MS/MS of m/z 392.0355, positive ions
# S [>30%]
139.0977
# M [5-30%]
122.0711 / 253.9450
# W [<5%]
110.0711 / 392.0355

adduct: [M+H]+
formula: C15H14BrN5O3
fragments: 253.9450 C9H5BrNO3+; 139.0977 C6H11N4+; 122.0711 C6H8N3+; 110.0711 C5H8N3+
groups: amide; lactam; benzene ring; aryl bromide
smiles: O=C1COc2cc(Br)cc(C(=O)NCc3nncn3C3CC3)c2N1
name: 7-bromo-N-[(4-cyclopropyl-4H-1,2,4-triazol-3-yl)methyl]-3-oxo-3,4-dihydro-2H-1,4-benzoxazine-5-carboxamide
instrument: Orbitrap ID-X
collision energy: 30% (normalized)
